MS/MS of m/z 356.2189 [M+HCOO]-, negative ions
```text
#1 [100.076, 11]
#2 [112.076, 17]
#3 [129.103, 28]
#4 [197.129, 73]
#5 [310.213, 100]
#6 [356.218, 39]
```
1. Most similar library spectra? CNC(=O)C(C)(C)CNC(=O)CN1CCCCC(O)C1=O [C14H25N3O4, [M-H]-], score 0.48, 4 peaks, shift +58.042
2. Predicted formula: C16H29N3O3
3. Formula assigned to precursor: C17H30N3O5-
4. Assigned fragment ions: 310.213 C16H28N3O3-, 197.129 C10H17N2O2-, 129.103 C6H13N2O-, 112.076 C6H10NO-, 100.076 C5H10NO-
5. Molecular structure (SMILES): O=C(CCNC(=O)NC1CCCC12CCOCC2)NCCC
6. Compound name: 3-[({8-oxaspiro[4.5]decan-1-yl}carbamoyl)amino]-N-propylpropanamide
7. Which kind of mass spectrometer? Bruker timsTOF Pro 2
8. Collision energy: 20/40/60 eV combined
9. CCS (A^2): 199.4
